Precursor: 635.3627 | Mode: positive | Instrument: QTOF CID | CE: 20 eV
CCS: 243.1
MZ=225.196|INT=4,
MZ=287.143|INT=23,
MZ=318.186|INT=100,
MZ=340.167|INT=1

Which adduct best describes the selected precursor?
[2M+H]+
Molecular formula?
C14H27N3O3S
Resolved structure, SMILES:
CNS(=O)(=O)NCC(=O)N1CCCC1CC1CCCCC1
